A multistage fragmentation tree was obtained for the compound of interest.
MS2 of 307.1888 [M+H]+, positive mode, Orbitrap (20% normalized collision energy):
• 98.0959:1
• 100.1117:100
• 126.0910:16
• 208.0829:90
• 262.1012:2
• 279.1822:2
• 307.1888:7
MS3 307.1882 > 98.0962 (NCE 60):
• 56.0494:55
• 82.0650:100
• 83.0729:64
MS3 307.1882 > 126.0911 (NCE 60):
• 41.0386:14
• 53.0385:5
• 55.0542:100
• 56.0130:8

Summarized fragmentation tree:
C14H23N6O2+ -(C8H11N5O2)-> C6H12N+
C14H23N6O2+ -(C7H11N5O)-> C7H12NO+
{"formula": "C14H22N6O2", "smiles": "O=C(Nc1n[nH]nc1C(=O)N1CCCC1)N1CCCCCC1"}
